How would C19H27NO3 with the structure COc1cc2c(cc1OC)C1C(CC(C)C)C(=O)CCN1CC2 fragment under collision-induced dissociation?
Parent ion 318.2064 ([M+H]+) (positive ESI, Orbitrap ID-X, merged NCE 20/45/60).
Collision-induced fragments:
165.0910: 17 <C10H13O2+>
177.0913: 10 <C11H13O2+>
190.0866: 10 <C11H12NO2+>
191.1068: 17 <C12H15O2+>
192.1020: 10 <C11H14NO2+>
206.1177: 31 <C12H16NO2+>
220.1330: 8 <C13H18NO2+>
318.2062: 100 <C19H28NO3+>
